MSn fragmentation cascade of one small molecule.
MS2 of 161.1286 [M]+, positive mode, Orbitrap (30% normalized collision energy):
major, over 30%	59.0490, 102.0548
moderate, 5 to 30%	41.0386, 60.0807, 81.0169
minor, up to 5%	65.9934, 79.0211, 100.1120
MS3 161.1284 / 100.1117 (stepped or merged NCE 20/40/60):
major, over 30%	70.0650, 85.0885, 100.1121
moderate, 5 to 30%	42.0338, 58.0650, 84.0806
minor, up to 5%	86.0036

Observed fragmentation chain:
C7H17N2O2+, minus CH3NO2 gives C6H14N+
Q: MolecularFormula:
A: C7H17N2O2+
Q: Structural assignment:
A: CC(C[N+](C)(C)C)OC(N)=O
Q: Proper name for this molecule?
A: bethanechol
